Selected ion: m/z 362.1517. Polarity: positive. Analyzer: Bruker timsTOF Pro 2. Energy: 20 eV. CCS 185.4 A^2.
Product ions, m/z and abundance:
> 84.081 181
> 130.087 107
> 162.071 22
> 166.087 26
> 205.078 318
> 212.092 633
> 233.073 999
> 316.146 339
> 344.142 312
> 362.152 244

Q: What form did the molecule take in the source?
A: [M+H]+
Q: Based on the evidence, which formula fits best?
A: C18H20FN3O4
Q: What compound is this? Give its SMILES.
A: Cc1ccc(-c2noc(CCC(=O)N3CCCCC3C(=O)O)n2)cc1F
